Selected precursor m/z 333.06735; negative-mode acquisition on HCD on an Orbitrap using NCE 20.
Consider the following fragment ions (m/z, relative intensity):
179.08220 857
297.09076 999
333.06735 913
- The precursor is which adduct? [M+Cl]-
- So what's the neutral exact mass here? 298.0987
- Which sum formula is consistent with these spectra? C13H18N2O4S
- Main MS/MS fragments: 297.09076 C13H17N2O4S-, 179.08220 C9H11N2O2-
- Which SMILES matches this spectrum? O=C(NCCc1ccc(O)cc1)NC1CCS(=O)(=O)C1
